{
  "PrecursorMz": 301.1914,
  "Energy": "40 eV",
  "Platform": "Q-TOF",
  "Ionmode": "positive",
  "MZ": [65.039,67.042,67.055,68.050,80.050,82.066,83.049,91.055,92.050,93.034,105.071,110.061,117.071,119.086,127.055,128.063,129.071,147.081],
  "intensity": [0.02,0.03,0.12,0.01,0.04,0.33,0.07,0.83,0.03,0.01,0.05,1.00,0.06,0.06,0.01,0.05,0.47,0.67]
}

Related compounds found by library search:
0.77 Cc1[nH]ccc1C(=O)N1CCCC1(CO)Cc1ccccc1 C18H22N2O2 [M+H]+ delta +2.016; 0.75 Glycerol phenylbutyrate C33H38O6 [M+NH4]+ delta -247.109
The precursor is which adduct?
[M+H]+
What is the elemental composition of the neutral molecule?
C18H24N2O2
Fragment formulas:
147.081 C10H11O+; 110.061 C6H8NO+; 91.055 C7H7+
SMILES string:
CN(C)C(CNC(=O)CCCc1ccccc1)c1ccco1
